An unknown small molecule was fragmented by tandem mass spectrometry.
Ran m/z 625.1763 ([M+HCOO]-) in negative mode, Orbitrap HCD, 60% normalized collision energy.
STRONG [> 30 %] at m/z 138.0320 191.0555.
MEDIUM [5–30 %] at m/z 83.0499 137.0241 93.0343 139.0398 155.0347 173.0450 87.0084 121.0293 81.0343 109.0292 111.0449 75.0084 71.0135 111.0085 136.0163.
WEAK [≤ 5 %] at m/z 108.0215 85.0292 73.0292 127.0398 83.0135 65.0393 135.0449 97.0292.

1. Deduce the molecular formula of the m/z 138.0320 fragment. C7H6O3-
2. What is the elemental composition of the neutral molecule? C27H32O14
3. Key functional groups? ester; phenol; alcohol; glycoside; benzene ring
4. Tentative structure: O=C(OCC1OC(Oc2ccc(O)cc2COC(=O)C2(O)C(O)CCC(O)C2O)C(O)C(O)C1O)c1ccccc1
